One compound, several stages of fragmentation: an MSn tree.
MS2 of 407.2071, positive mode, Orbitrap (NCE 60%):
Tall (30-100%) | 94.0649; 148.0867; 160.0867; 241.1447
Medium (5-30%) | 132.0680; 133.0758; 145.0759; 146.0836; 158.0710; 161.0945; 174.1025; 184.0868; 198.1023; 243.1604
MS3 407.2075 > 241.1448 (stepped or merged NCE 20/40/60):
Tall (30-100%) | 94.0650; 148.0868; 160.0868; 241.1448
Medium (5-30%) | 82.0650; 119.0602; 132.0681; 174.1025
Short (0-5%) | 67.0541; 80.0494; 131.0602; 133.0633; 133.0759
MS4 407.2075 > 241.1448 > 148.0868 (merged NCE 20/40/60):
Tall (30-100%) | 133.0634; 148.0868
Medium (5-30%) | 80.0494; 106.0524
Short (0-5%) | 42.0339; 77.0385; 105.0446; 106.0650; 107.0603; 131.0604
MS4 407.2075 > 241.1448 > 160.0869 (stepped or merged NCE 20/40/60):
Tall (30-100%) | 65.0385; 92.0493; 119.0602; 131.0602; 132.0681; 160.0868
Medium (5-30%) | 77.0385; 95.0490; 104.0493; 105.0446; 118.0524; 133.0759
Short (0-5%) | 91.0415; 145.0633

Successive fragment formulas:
C23H27N4O3+ -(C9H10O3)-> C14H17N4+ -(C6H7N)-> C8H10N3+
C23H27N4O3+ -(C9H10O3)-> C14H17N4+ -(C5H7N)-> C9H10N3+
Precursor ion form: [M+H]+. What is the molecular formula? C23H26N4O3. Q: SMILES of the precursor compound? COc1ccccc1OCC(=O)N1CC2CN(c3nc4ccccc4n3C)CC2C1.
